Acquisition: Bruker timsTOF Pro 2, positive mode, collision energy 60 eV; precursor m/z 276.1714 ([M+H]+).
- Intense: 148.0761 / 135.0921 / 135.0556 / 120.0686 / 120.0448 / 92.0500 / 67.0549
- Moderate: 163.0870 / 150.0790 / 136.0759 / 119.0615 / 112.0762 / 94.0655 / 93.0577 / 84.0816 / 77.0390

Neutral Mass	275.1634
Precursor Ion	C15H22N3O2+
Fragments	148.0761 C9H10NO+; 135.0921 C8H11N2+; 135.0556 C7H7N2O+; 120.0686 C7H8N2+; 120.0448 C7H6NO+
Formula	C15H21N3O2
Rdbe	7
Groups	amide, primary amine, aniline nitrogen, benzene ring
Smiles	N1(C)CCOc2ccc(NC(=O)C3CCC(N)C3)cc21
